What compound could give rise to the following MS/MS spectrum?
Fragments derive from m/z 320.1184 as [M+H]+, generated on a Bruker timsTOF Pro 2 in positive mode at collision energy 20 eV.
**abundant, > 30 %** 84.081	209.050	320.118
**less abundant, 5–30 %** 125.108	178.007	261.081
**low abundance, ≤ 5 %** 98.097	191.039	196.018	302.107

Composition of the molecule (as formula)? C14H17N5O2S
SMILES: CN(C(=O)c1csc(-c2cn[nH]c2)n1)C1CCCCNC1=O
